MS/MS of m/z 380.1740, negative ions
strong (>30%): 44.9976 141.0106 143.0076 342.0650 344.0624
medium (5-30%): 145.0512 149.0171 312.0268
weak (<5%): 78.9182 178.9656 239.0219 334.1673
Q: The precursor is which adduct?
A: [M+HCOO]-
Q: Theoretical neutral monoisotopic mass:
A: 335.1746
Q: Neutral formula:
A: C19H21N5O
Q: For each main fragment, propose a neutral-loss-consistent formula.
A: 334.1673 C19H20N5O-
Q: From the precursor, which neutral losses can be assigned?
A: CH2O2 (formic acid from the adduct) to 334.1673
Q: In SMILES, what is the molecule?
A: CCC(C(=O)NCCn1ccnc1-c1ncccn1)c1ccccc1
Q: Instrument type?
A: Orbitrap ID-X
Q: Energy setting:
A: merged NCE 15/20/60
